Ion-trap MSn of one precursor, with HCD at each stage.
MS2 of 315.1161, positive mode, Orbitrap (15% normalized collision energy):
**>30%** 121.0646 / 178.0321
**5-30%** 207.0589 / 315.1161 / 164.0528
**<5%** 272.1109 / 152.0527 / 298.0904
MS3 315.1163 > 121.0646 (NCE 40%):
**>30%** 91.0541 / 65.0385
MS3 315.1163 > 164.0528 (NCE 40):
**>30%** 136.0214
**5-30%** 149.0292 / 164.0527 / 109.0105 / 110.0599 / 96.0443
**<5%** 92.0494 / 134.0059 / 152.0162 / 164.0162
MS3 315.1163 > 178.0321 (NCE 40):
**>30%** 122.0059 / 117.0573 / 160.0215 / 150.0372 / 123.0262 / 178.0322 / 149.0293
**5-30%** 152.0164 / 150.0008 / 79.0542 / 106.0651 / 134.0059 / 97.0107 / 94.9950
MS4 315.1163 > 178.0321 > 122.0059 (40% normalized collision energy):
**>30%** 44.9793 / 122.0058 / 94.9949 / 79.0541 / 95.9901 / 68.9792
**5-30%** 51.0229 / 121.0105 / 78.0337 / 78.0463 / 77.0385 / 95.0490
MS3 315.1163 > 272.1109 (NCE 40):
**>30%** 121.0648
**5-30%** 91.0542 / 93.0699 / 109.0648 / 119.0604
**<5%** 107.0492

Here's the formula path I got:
C17H19N2O2S+ -(C9H10N2OS)-> C8H9O+
C17H19N2O2S+ -(C8H11NO)-> C9H8NOS+ -(C3H4O)-> C6H4NS+
C17H19N2O2S+ -(CHNO)-> C16H18NOS+
ADDUCT	[M+H]+
FORMULA	C17H18N2O2S
SMILES	CCn1c(C(=O)NCc2ccccc2OC)cc2sccc21
NAME	4-ETHYL-N-[(2-METHOXYPHENYL)METHYL]-4H-THIENO[3,2-B]PYRROLE-5-CARBOXAMIDE
